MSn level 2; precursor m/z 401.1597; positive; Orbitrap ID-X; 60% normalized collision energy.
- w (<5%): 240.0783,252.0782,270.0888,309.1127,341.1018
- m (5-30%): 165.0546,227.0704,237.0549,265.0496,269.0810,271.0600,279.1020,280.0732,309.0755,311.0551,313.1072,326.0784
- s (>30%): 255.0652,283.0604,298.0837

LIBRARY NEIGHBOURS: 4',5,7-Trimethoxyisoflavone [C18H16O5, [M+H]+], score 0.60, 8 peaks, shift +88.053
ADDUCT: [M+H]+
CANDIDATE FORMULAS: C13H26FN4O7P (+0.3 ppm), C18H29ClN4S2 (+0.5 ppm), C22H24O7 (+0.6 ppm), C11H20F4N10S (-1.3 ppm), C16H20N10OS (-4.5 ppm); 67 CHNOPSFCl formulas within 5 ppm
FORMULA: C22H24O7
CLASS: Phenylpropanoids and polyketides / Tannins
NP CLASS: Shikimates and Phenylpropanoids > Lignans
GROUPS: ketone; alcohol; methoxy; benzene ring
SMILES: COC1=C(OC)C(=O)C23C(=C1)CC(C)C2(C)C(O)c1cc2c(c(OC)c13)OCO2
NAME: Heteroclitin G
